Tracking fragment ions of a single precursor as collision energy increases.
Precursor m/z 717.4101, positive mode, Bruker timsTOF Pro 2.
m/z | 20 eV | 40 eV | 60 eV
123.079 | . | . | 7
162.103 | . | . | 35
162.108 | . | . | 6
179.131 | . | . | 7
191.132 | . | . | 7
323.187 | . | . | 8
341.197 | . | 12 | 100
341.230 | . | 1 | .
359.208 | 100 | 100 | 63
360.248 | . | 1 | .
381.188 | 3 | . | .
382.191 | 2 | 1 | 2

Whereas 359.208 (C19H27N4O3+) is the most intense fragment under gentle conditions, 341.197 (C19H25N4O2+) prevails under harsh ones.
{"adduct": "[2M+H]+", "formula": "C19H26N4O3", "smiles": "Cc1cc(C)cc(OCC(=O)NCC2CC(c3nncn3C)CC2O)c1"}
